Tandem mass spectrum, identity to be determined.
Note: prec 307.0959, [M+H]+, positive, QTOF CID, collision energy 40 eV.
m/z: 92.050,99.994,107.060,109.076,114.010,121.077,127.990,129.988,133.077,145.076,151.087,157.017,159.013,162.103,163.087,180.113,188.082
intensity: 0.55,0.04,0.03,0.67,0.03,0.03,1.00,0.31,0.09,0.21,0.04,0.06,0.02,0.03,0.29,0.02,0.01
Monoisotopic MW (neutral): 306.0884. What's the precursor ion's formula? C14H16ClN4O2+. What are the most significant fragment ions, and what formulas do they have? 127.990 C5H3ClNO+, 109.076 C6H9N2+, 92.050 C6H6N+. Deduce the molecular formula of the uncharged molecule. C14H15ClN4O2. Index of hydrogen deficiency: 9. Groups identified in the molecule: amide, pyridine, aryl chloride. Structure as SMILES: O=C(CCNC(=O)c1cc(Cl)c[nH]1)NCc1ccccn1.
